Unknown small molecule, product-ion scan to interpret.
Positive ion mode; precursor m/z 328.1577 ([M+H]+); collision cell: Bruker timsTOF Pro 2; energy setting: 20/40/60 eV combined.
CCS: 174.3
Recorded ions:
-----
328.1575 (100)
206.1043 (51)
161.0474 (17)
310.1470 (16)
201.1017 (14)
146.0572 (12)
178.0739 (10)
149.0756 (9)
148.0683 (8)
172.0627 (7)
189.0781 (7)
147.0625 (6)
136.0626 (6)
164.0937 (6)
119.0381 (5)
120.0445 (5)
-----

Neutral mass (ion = [M+H]+): 328.1577 - 1.0073 = 327.1504 Da.
Accurate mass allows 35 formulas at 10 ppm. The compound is C17H18FN5O (+2.7 ppm, 11 rings plus double bonds).
Interpretation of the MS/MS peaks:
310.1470 C17H17FN5+, loss of water (H2O)
206.1043 C9H12N5O+, loss of C8H7F
189.0781 C9H9N4O+, loss of C8H10FN
178.0739 C7H8N5O+, loss of C10H11F
161.0474 C7H5N4O+, loss of C10H14FN
149.0756 C10H10F+, loss of C7H9N5O
148.0683 C10H9F+, loss of C7H10N5O
147.0625 C10H8F+, loss of C7H11N5O
Candidate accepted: c1(N2CC(O)CC2c2ccc(F)cc2)ncnc2c1ncn2CC, C17H18FN5O.
